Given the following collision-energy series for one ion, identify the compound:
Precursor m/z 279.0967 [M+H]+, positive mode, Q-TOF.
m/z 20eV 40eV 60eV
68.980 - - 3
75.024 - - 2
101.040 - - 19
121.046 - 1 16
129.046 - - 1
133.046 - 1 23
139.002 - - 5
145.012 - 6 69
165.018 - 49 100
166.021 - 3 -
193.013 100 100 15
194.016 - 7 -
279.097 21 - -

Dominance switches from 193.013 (C10H6FOS+) to 165.018 (C9H6FS+) across the collision energy range.
Product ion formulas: 193.013 C10H6FOS+, 165.018 C9H6FS+. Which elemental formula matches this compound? C14H15FN2OS. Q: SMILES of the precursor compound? Cc1c(C(=O)N2CCC(N)C2)sc2cccc(F)c12.
